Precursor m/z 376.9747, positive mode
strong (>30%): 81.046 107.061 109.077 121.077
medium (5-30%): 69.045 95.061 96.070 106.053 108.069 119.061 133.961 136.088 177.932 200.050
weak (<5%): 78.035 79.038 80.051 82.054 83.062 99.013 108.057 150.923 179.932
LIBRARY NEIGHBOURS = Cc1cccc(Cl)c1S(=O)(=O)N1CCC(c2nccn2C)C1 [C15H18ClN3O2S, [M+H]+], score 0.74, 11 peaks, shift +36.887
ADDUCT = [M+H]+
NEUTRAL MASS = 375.9663
FORMULA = C11H13BrN4O2S2
SMILES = Cc1nc(S(=O)(=O)NC2CCn3ccnc3C2)sc1Br
INSTRUMENT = Bruker timsTOF Pro 2
COLLISION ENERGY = 60 eV
CCS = 174.3
